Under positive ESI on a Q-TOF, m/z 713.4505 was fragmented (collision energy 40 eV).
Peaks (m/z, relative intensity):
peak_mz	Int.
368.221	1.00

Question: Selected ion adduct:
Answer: [2M+Na]+
Question: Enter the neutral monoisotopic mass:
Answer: 345.2304
Question: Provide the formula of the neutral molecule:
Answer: C21H31NO3
Question: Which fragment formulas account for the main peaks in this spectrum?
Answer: 368.221 C21H31NNaO3+
